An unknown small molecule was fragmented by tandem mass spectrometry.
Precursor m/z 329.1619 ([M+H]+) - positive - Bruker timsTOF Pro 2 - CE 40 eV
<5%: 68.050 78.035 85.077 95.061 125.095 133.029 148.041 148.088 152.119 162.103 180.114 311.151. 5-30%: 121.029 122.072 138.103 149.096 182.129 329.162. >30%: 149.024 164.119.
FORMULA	C17H20N4O3
SMILES	n1c(C(C)C)nn2c1CCC(NC(=O)c1cccc(C(=O)O)c1)C2
